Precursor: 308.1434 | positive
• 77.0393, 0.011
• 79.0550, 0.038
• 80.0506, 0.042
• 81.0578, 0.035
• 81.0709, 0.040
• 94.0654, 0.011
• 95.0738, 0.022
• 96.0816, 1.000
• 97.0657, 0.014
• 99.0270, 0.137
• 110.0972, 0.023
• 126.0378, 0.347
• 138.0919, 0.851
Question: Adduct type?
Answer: [M+H]+
Question: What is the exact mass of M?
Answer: 307.1354
Question: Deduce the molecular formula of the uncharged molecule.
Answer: C15H21N3O2S
Question: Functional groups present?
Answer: amide; thiazole
Question: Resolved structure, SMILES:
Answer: CCc1cnc(CNC(=O)C(C)(C)c2c(C)noc2C)s1
Question: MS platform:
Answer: Bruker timsTOF Pro 2
Question: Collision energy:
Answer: 40 eV
Question: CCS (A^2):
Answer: 175.1
